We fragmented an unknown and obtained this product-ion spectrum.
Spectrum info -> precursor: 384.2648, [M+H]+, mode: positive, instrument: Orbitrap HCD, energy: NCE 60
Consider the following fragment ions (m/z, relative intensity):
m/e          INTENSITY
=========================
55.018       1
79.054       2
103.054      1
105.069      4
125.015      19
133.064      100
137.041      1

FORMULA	C23H33N3O2
SMILES	CN1CCN(CC#CCOC2CCN(Cc3ccc4c(c3)CCO4)CC2)CC1
